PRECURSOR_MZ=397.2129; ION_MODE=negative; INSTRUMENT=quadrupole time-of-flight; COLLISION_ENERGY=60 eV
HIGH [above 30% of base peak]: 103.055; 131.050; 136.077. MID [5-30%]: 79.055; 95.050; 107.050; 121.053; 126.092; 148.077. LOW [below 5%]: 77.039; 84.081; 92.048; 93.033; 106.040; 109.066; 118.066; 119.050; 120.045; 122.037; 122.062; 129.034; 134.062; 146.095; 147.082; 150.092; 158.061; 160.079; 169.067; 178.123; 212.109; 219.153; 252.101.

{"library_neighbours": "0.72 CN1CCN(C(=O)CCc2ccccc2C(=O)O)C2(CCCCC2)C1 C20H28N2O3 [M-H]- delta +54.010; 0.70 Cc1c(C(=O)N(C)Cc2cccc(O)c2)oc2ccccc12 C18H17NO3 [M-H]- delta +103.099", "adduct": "[M-H]-", "formula": "C23H30N2O4", "fragments": "148.077 C9H10NO-; 136.077 C8H10NO-; 131.050 C9H7O-; 107.050 C7H7O-; 103.055 C8H7-", "smiles": "O=C(O)c1ccccc1CCC(=O)N1CCC2(CC1)CC2C(=O)N1CCCCC1"}
